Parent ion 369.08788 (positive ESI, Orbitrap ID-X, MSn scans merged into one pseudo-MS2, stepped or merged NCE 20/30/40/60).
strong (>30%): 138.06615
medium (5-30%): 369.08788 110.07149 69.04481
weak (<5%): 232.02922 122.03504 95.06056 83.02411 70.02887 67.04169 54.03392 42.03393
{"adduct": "[M+H]+", "neutral_mass": "368.0807", "candidate_formulas": "C16H18Cl2N4O2 (-0.2 ppm), C10H23F2N2O4PS2 (+0.3 ppm), C8H22Cl2N6O4S (+1.6 ppm), C22H12N2O4 (+2.4 ppm); 80 CHNOPSFCl formulas within 5 ppm", "formula": "C16H18Cl2N4O2", "rdbe": "9", "smiles": "Clc1ccc(C2CN(C(=O)Nc3cc(C)nn3C)CCO2)cc1Cl"}
